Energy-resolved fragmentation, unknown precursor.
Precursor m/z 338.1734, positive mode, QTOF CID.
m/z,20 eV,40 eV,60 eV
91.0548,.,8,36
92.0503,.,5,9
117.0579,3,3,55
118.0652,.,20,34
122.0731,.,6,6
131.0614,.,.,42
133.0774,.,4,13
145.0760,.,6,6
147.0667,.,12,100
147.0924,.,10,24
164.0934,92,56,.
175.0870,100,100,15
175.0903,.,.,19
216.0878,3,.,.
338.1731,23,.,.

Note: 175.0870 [C10H11N2O+] is the top peak at low CE, replaced by 147.0667 [C7H7N4+] once the energy is high.
Q: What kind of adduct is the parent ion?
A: [M+H]+
Q: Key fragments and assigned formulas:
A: 175.0870 C10H11N2O+; 164.0934 C7H10N5+; 147.0924 C9H11N2+; 147.0667 C7H7N4+; 133.0774 C8H9N2+; 131.0614 C8H7N2+; 118.0652 C8H8N+; 117.0579 C8H7N+
Q: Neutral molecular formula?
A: C17H19N7O
Q: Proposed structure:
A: Cc1nc(NC2CC(=O)N(C)C2c2cccnc2)c2cnn(C)c2n1
